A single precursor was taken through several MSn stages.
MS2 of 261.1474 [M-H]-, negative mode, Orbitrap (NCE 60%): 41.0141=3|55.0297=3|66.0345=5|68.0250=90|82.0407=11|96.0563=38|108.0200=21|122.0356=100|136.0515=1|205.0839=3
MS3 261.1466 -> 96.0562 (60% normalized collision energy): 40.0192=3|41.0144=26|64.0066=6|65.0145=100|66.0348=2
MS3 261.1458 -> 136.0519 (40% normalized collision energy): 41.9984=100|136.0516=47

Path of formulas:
C12H17N6O- -(C8H11N3O)-> C4H6N3-
C12H17N6O- -(C6H11N3)-> C6H6N3O-
FORMULA	C12H18N6O
SMILES	Cc1cc(NC(=O)Cn2cncn2)n(C(C)(C)C)n1
